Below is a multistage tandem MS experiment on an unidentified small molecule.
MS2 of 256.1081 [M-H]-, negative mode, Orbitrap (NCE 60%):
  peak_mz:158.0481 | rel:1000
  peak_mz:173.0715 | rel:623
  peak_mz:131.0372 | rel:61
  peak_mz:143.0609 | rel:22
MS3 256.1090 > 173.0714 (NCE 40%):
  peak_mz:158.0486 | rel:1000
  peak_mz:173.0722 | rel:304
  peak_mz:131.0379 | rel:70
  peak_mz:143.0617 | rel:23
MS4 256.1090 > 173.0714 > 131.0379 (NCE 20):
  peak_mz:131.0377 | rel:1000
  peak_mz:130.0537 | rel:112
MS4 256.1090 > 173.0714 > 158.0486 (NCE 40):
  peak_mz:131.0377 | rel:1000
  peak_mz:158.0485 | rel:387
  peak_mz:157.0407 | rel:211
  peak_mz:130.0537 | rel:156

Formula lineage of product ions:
C14H14N3O2- -(C4H5NO)-> C10H9N2O- -(C2H4N)-> C8H5NO-
C14H14N3O2- -(C4H5NO)-> C10H9N2O- -(CH3)-> C9H6N2O-
1. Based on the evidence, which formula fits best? C14H15N3O2
2. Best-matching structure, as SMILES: Cn1c(=O)ccc2ccc(NC(=O)NC3CC3)cc21
